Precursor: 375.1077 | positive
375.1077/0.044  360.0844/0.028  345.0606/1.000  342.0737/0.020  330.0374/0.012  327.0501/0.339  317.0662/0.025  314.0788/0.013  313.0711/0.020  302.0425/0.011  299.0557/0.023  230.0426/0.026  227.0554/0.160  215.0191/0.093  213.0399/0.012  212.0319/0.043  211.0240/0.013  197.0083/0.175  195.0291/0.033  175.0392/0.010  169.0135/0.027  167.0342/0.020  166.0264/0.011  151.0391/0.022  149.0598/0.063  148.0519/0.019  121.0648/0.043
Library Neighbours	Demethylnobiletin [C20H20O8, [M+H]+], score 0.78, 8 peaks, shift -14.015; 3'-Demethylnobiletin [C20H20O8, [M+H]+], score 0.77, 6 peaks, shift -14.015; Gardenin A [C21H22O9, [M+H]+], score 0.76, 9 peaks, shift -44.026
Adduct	[M+H]+
Formula	C19H18O8
Rdbe	11
Class	Phenylpropanoids and polyketides > Flavonoids > O-methylated flavonoids
Np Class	Shikimates and Phenylpropanoids; Flavonoids
Groups	phenol; methoxy; benzene ring
Smiles	COc1cccc(O)c1-c1cc(=O)c2c(O)c(OC)c(OC)c(OC)c2o1
Name	Skullcapflavone II
Main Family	Lamiaceae
Instrument	Orbitrap ID-X
Collision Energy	NCE 45%
